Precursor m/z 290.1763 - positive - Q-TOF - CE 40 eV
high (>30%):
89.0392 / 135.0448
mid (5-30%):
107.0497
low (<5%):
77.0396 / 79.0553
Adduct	[M+H]+
Formula	C17H23NO3
Smiles	C(O)c1cccc(C(=O)N2CCC(C3CCCO3)CC2)c1
